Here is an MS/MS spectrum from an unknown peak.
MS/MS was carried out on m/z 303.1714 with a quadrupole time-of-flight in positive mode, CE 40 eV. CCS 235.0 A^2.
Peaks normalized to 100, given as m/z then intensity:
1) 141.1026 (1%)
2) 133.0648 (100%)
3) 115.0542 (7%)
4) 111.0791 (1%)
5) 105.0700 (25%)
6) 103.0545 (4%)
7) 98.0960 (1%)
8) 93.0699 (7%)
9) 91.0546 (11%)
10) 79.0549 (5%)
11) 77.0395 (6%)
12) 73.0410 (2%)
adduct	[M+H]+
neutral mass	302.1630
precursor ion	C17H23N2O3+
fragments	133.0648 C9H9O+; 105.0700 C8H9+; 91.0546 C7H7+
diagnostic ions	91.0546 = benzyl/tropylium; 77.0395 = phenyl
formula	C17H22N2O3
rdbe	8
groups	alcohol; urea; benzene ring
smiles	O=C(NCCC1=CCOCC1)NC1c2ccccc2CC1O
name	1-[2-(3,6-dihydro-2H-pyran-4-yl)ethyl]-3-(2-hydroxy-2,3-dihydro-1H-inden-1-yl)urea
